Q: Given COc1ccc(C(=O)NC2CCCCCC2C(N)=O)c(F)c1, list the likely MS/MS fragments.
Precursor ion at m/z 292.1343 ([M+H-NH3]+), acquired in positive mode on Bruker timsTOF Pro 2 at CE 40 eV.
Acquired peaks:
95.0858 999 C7H11+, 153.0355 842 C8H6FO2+, 123.0810 269 C8H11O+, 67.0546 245 C5H7+, 93.0702 114 C7H9+, 110.0162 33 C6H3FO+, 95.0296 24 C6H4F+
CCS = 162.8
